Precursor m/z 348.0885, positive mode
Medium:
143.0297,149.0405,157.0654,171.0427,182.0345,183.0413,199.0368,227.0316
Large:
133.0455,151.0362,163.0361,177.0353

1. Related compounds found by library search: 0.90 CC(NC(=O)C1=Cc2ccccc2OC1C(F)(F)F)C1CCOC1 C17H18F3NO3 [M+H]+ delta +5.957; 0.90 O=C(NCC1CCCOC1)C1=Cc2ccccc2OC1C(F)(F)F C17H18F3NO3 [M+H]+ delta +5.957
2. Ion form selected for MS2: [M+H]+
3. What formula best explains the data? C15H16F3NO3S
4. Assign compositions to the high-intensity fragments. 227.0316 C11H6F3O2+; 183.0413 C10H6F3+; 182.0345 C10H5F3+; 163.0361 C7H6F3O+; 157.0654 C11H9O+
5. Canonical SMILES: CC(CS(C)=O)NC(=O)C1=Cc2ccccc2OC1C(F)(F)F
6. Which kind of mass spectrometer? Bruker timsTOF Pro 2
7. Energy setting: 60 eV
8. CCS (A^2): 172.5
